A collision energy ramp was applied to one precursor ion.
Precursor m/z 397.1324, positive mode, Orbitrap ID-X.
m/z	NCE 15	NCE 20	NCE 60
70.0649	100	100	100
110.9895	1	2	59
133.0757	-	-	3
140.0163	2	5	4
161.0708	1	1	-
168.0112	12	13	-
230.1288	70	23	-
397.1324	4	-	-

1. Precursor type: [M+H]+
2. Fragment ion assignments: 230.1288 C13H16N3O+; 168.0112 C7H6NO2S+; 110.9895 C5H3OS+; 70.0649 C4H8N+
3. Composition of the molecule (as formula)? C20H20N4O3S
4. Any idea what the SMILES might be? Cc1cccc(-c2noc(C3CCCN3C(=O)CNC(=O)c3cccs3)n2)c1
5. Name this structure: N-(2-{2-[3-(3-METHYLPHENYL)-1,2,4-OXADIAZOL-5-YL]PYRROLIDIN-1-YL}-2-OXOETHYL)THIOPHENE-2-CARBOXAMIDE
